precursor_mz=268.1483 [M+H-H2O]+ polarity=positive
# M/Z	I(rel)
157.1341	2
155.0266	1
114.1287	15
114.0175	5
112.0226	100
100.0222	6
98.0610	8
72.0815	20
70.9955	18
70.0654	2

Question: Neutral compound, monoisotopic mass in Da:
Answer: 285.1511
Question: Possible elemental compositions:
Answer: C13H23N3O2S (+1.7 ppm), C10H24FN3O3S (-2.3 ppm), C9H23N3O7 (-7.1 ppm), C15H21F2NO2 (-8.6 ppm), C13H20FN3O3 (+9.5 ppm); 17 CHNOPSFCl formulas within 10 ppm
Question: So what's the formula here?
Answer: C13H23N3O2S
Question: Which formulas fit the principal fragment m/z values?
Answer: 114.1287 C7H16N+; 112.0226 C5H6NS+; 72.0815 C4H10N+
Question: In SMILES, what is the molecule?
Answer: c1(C)ncc(CNC(=O)N(CC(C)(C)O)C(C)C)s1
Question: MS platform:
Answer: Bruker timsTOF Pro 2
Question: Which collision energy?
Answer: 40 eV
Question: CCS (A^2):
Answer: 164.0
